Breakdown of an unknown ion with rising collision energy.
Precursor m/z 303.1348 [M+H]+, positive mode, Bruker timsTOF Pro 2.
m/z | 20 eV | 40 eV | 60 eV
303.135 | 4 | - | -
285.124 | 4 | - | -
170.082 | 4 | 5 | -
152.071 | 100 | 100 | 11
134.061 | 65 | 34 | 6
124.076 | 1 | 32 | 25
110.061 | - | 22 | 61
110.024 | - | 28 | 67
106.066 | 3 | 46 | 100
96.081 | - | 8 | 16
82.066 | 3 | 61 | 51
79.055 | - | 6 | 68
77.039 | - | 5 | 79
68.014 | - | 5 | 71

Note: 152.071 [C8H10NO2+] is the top peak at low CE, replaced by 106.066 [C7H8N+] once the energy is high.
Which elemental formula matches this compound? C16H18N2O4. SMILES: Cc1ccc(C(=O)O)cc1NC(=O)c1nc(C(C)C)oc1C.
